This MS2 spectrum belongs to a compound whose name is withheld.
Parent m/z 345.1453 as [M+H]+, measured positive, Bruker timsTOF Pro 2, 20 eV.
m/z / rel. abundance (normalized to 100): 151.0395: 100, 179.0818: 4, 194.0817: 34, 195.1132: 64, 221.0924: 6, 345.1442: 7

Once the [M+H]+ adduct is accounted for, M = 345.1453 - 1.0073 = 344.1380 Da.
69 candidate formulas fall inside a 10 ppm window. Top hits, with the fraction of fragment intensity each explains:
C11H20N8O3S +0.3 ppm, 100%
C9H22F2N8S2 +1.0 ppm, 100%
C18H20N2O5 +2.3 ppm, 100%
Candidate C18H20N2O5 preferred (+2.3 ppm, RDBE 10); candidates such as C11H20N8O3S achieve the same coverage only with more heteroatom kinds.
Assign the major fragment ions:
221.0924 C11H13N2O3+, loss of C7H8O2
195.1132 C10H15N2O2+, loss of C8H6O3
194.0817 C10H12NO3+, loss of C8H9NO2
179.0818 C9H11N2O2+, loss of C9H10O3
151.0395 C8H7O3+, loss of C10H14N2O2
Substructure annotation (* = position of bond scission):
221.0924 *C(=O)NCCOc1cccc(NC(C)=O)c1
195.1132 *NCCOc1cccc(NC(C)=O)c1
194.0817 *CCNC(=O)c1ccc(OC)cc1O
151.0395 *C(=O)c1ccc(OC)cc1O
The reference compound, COc1ccc(C(=O)NCCOc2cccc(NC(C)=O)c2)c(O)c1, has the formula C18H20N2O5.
